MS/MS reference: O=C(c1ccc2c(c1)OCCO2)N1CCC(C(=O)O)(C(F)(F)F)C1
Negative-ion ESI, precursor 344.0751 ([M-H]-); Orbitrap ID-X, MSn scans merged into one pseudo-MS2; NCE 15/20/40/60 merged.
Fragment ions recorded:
41.998 6 CNO-
62.988 10
68.996 23 CF3-
98.041 11
107.014 15 C6H3O2-
108.022 23 C6H4O2-
109.027 17 C4H4F3-
109.030 11 C6H5O2-
134.025 12 C7H4NO2-
135.009 6 C7H3O3-
178.051 13 C9H8NO3-
186.056 5 C11H8NO2-
214.051 7 C12H8NO3-
214.087 5 C13H12NO2-
234.057 7
240.067 4 C14H10NO3-
254.063 83 C12H10F2NO3-
260.073 10 C14H11FNO3-
280.079 100 C14H12F2NO3-
300.085 49 C14H13F3NO3-
